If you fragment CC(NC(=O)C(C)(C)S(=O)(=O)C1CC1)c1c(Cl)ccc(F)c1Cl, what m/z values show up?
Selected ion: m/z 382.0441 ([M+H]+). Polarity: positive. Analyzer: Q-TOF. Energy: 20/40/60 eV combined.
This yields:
large, >30%: 89.0064	155.0065	190.9831	192.0695
medium, 5-30%: 120.0376	136.0080	156.0140	175.0430
